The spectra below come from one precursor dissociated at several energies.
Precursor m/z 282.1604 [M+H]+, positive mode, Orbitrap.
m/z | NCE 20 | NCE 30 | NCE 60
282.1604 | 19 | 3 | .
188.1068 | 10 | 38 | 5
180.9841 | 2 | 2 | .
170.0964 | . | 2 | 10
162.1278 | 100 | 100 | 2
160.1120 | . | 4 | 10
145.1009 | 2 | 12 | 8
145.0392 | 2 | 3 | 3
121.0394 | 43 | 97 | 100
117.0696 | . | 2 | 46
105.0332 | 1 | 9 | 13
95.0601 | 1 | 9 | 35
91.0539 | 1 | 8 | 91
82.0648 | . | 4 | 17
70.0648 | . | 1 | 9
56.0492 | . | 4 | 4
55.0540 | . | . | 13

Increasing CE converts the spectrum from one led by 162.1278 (C11H16N+) to one led by 121.0394 (C6H5N2O+).
Q: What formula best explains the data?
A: C17H19N3O
Q: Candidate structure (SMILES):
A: O=C(Nc1ccncc1)N1CCCCC1c1ccccc1
